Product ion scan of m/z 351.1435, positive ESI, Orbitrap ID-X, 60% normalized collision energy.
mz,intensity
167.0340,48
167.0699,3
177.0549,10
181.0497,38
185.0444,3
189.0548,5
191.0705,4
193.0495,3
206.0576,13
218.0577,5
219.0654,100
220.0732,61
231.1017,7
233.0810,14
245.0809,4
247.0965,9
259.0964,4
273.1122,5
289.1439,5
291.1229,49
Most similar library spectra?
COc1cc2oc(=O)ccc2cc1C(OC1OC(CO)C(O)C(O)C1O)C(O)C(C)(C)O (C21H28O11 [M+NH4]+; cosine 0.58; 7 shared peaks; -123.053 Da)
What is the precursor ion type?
[M+H]+
Elemental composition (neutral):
C18H22O7
Formula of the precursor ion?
C18H23O7+
Identify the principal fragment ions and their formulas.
291.1229 C16H19O5+, 233.0810 C13H13O4+, 220.0732 C12H12O4+, 219.0654 C12H11O4+, 206.0576 C11H10O4+
SMILES:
COc1cc(OC)c2c(=O)cc(CC(O)CCCCC(=O)O)oc2c1
